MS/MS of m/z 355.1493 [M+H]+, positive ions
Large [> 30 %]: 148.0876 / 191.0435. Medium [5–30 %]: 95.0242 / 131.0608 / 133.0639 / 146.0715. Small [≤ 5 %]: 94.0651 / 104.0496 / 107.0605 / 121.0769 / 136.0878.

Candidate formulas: C15H17F3N6O (+1.2 ppm), C17H26N2O2S2 (-4.4 ppm), C14H27O8P (-6.6 ppm), C11H22N4O9 (+9.4 ppm), C13H19FN8OS (+9.5 ppm); 77 CHNOPSFCl formulas within 10 ppm. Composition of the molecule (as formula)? C15H17F3N6O. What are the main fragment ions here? 191.0435 C7H6F3N2O+, 146.0715 C8H8N3+, 131.0608 C8H7N2+, 95.0242 C4H3N2O+. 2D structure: Nc1ccc(C2CCCN2C(=O)c2cnn(CCC(F)(F)F)c2)nn1. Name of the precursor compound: 6-{1-[1-(3,3,3-trifluoropropyl)-1H-pyrazole-4-carbonyl]pyrrolidin-2-yl}pyridazin-3-amine. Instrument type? Bruker timsTOF Pro 2. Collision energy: 40 eV. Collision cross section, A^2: 181.7.
